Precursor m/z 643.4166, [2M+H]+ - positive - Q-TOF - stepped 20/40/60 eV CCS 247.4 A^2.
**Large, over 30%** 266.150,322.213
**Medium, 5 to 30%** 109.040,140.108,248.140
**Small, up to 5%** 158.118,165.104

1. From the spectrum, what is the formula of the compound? C17H27N3O3
2. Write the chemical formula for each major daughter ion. 322.213 C17H28N3O3+, 266.150 C13H20N3O3+, 248.140 C13H18N3O2+, 140.108 C8H14NO+, 109.040 C5H5N2O+
3. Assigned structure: Cc1cc(C(=O)N2CCCCC2CCC(=O)O)nn1C(C)(C)C
